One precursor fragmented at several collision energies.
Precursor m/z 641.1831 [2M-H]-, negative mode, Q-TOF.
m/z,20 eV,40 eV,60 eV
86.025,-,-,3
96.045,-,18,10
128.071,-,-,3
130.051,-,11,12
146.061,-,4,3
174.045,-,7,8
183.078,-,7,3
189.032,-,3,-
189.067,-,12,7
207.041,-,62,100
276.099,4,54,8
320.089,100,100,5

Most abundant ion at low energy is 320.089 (C14H14N3O6-); at high energy it is 207.041 (C9H7N2O4-).
Q: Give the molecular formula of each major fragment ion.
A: 320.089 C14H14N3O6-; 276.099 C13H14N3O4-; 207.041 C9H7N2O4-; 130.051 C5H8NO3-; 96.045 C5H6NO-
Q: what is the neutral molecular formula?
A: C14H15N3O6
Q: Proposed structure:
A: n1c(-c2ccco2)noc1CCC(=O)N1CCOCC1C(=O)O
Q: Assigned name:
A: 4-{3-[3-(furan-2-yl)-1,2,4-oxadiazol-5-yl]propanoyl}morpholine-3-carboxylic acid
